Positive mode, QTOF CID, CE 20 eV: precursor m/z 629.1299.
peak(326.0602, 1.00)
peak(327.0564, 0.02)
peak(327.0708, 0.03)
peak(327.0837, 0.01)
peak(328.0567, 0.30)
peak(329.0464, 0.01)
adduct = [2M+Na]+
neutral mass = 303.0696
formula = C13H18ClNO3S
rdbe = 5
